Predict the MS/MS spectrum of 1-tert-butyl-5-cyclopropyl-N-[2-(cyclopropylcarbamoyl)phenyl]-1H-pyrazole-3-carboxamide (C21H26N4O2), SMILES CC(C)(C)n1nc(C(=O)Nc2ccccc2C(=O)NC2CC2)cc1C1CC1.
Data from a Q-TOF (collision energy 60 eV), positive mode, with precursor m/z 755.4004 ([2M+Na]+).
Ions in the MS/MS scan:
199.0845 / 8, 332.1367 / 7, 333.1328 / 24, 389.1954 / 100
